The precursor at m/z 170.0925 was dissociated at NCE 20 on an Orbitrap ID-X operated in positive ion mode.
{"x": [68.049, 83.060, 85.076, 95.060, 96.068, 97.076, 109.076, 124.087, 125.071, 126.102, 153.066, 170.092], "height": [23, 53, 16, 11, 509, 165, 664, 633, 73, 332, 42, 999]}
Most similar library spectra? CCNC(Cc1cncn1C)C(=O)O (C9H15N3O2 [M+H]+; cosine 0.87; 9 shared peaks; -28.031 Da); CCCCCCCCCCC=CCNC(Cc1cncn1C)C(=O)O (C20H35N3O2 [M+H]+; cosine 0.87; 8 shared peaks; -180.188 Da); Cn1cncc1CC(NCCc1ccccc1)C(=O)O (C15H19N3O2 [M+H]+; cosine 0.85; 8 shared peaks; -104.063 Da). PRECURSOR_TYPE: [M+H]+. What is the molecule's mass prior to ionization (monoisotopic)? 169.0851. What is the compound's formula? C7H11N3O2. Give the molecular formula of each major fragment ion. 126.102 C6H12N3+; 124.087 C6H10N3+; 109.076 C6H9N2+; 97.076 C5H9N2+; 96.068 C5H8N2+.
